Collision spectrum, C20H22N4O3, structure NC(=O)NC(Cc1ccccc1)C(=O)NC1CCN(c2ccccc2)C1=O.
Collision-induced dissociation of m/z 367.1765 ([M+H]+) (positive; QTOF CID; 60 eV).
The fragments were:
m/z 120.0813: 100 C8H10N+, 106.0656: 40 C7H8N+, 103.0548: 39 C8H7+, 77.0391: 11 C6H5+, 128.0497: 9 C9H6N+, 93.0704: 7 C7H9+, 91.0547: 6 C7H7+, 104.0498: 3 C7H6N+
Ion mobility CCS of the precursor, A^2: 255.4
